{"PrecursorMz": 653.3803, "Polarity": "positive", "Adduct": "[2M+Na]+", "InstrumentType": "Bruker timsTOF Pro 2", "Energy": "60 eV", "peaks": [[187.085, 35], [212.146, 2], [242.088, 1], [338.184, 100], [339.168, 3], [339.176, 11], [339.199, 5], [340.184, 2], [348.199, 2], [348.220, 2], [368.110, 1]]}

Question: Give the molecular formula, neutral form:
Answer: C18H25N3O2
Question: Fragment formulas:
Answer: 338.184 C18H25N3NaO2+, 187.085 C9H12N2NaO+
Question: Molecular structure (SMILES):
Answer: O=C(NC1CC12CCCCC2)N1CCC(Oc2ccccn2)C1
